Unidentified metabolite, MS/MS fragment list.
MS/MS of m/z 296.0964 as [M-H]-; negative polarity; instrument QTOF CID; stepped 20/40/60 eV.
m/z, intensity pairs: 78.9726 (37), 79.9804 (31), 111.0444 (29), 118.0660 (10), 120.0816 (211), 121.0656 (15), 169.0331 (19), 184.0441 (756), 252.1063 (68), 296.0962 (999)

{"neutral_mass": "297.1035", "precursor_ion": "C14H18NO4S-", "fragments": "252.1063 C13H18NO2S-; 184.0441 C8H10NO2S-; 78.9726 HNO2S-", "neutral_losses": "CO2 (carbon dioxide) to 252.1063", "formula": "C14H19NO4S", "rdbe": "6", "groups": "carboxylic acid; sulfonamide; benzene ring", "smiles": "Cc1ccc(S(=O)(=O)NC2CCC(C(=O)O)C2)cc1C", "name": "rac-(1R,3S)-3-(3,4-dimethylbenzenesulfonamido)cyclopentane-1-carboxylic acid"}
